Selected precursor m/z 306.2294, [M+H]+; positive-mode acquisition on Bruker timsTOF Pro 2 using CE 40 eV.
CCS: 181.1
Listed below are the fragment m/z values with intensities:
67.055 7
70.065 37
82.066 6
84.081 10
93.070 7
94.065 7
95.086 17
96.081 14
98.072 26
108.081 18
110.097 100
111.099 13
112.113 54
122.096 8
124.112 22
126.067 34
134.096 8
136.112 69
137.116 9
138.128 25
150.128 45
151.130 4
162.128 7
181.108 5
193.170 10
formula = C16H27N5O
smiles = C1CCC2CN(Cc3nc(N(C)C)no3)CCC2N1C1CC1
